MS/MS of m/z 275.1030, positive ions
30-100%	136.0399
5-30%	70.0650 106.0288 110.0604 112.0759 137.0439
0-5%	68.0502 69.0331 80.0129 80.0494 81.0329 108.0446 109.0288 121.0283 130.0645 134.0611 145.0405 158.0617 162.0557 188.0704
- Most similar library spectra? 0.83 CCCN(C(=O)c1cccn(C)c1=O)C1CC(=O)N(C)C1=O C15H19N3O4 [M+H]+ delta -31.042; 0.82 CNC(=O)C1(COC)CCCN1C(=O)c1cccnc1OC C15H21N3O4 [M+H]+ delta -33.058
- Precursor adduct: [M+H]+
- Which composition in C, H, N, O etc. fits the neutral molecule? C14H14N2O4
- Fragmentation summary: 162.0557 C9H8NO2+; 136.0399 C7H6NO2+; 112.0759 C6H10NO+; 110.0604 C6H8NO+; 109.0288 C6H5O2+; 106.0288 C6H4NO+; 80.0129 C4H2NO+; 70.0650 C4H8N+
- Substructures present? amide; benzene ring
- SMILES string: Cc1noc(C)c1CC(=O)Nc1ccc2c(c1)OCO2
- MS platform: Bruker timsTOF Pro 2
- Energy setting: 40 eV
- Collision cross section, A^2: 166.1
